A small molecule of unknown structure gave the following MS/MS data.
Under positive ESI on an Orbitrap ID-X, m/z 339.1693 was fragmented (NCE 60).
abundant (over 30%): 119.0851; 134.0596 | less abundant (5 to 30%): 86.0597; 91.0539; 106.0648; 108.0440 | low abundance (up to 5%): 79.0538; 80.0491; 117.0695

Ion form [M+H]+; neutral M computed as 339.1693 - 1.0073 = 338.1620.
Accurate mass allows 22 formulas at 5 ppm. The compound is C20H22N2O3 (-3.0 ppm, 11 rings plus double bonds).
What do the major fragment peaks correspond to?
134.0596 C8H8NO+, loss of C12H15NO2
119.0851 C9H11+, loss of C11H12N2O3
106.0648 C7H8N+, loss of C13H15NO3
91.0539 C7H7+, loss of C13H16N2O3; benzyl/tropylium
86.0597 C4H8NO+, loss of C16H15NO2
Give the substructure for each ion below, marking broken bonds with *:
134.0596 *C1CN(*)c2ccccc2O1
119.0851 *Cc1cc(C)ccc1C
86.0597 *CC(*)C(=O)NC
The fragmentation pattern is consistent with CNC(=O)C1CN(C(=O)Cc2cc(C)ccc2C)c2ccccc2O1, formula C20H22N2O3.
